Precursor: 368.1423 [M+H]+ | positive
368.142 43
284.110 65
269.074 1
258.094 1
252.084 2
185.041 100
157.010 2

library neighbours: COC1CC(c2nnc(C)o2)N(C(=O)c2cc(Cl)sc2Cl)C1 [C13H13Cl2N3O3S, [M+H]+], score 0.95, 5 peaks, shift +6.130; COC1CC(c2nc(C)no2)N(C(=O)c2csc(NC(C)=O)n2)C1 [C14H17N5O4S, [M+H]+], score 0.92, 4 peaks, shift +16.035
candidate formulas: C17H19F2N3O4 (+1.8 ppm), C12H25F3NO6P (-5.8 ppm), C20H21ClF3N (+9.7 ppm); 88 CHNOPSFCl formulas within 10 ppm
formula: C17H19F2N3O4
smiles: CCOc1ccc(F)c(C(=O)N2CC(OC)CC2c2nnc(C)o2)c1F
instrument: Bruker timsTOF Pro 2
collision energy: 20 eV
ccs: 183.2
